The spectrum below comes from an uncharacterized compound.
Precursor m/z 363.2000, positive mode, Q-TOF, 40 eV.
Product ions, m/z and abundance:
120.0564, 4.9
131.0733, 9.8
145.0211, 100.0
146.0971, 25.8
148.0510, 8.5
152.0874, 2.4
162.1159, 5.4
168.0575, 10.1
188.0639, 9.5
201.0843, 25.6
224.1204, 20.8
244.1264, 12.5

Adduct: [M+H]+
Neutral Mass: 362.1918
Fragments: 244.1264 C11H16F2N3O+, 224.1204 C11H15FN3O+, 201.0843 C9H11F2N2O+, 188.0639 C7H8F2N3O+, 168.0575 C7H7FN3O+, 145.0211 C5H3F2N2O+
Formula: C19H24F2N4O
Smiles: CC(C)Cn1ncc(C(=O)N2CCN(C)c3ccccc3C2)c1C(F)F
